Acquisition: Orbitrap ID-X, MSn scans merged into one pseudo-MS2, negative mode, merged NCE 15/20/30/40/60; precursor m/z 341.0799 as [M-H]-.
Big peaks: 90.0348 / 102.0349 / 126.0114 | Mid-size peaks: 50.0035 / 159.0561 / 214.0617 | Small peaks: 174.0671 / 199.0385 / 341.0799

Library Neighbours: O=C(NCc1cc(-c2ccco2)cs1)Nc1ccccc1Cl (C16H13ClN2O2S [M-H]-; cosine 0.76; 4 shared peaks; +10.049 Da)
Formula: C17H15ClN4O2
Precursor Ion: C17H14ClN4O2-
Smiles: Cn1nc(CNC(=O)Nc2ccccc2Cl)c2ccccc2c1=O
